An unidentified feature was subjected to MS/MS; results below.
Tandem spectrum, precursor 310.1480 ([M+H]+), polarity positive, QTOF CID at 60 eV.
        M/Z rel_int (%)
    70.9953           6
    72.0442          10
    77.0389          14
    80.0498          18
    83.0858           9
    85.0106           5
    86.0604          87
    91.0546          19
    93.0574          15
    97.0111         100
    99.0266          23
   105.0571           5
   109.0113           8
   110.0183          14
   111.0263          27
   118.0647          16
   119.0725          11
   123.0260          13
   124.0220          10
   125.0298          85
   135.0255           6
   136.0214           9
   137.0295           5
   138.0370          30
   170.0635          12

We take [M+H]+, so the intact neutral weighs 310.1480 - 1.0073 = 309.1407 Da.
My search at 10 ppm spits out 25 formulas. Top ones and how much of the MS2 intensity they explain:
C11H18F3N5O2 -1.7 ppm, 96%
C16H23NO3S +2.8 ppm, 100%
C12H22F2N3O2P -3.4 ppm, 96%
C10H24N5O2PS +6.1 ppm, 94%
Best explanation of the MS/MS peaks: C16H23NO3S (+2.8 ppm, RDBE 6).
Explaining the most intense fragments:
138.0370 C7H8NS+, loss of C9H16O3
125.0298 C6H7NS+, loss of C10H17O3
111.0263 C6H7S+, loss of C10H17NO3
110.0183 C6H6S+, loss of C10H18NO3
99.0266 C5H7S+, loss of C11H17NO3
97.0111 C5H5S+, loss of C11H19NO3
93.0574 C6H7N+, loss of C10H17O3S
86.0604 C4H8NO+, loss of C12H16O2S
80.0498 C5H6N+, loss of C11H18O3S
Each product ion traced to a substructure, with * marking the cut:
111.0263 *CC(*)c1cccs1
110.0183 *CC(*)c1cccs1
99.0266 *C(*)c1cccs1
97.0111 *C(*)c1cccs1
These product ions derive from O=C(COC1CCCCC1)N1CCOC(c2cccs2)C1, molecular formula C16H23NO3S.
